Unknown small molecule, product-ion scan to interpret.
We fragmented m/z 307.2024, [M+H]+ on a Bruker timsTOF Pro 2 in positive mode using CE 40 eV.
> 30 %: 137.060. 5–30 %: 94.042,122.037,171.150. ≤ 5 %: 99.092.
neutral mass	306.1943
precursor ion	C17H27N2O3+
fragments	171.150 C9H19N2O+; 137.060 C8H9O2+; 122.037 C7H6O2+; 94.042 C6H6O+
formula	C17H26N2O3
rdbe	6
groups	phenol; methoxy; tertiary amine; benzene ring; piperazine
smiles	COc1cc(CN2CCN(C3CCOCC3)CC2)ccc1O
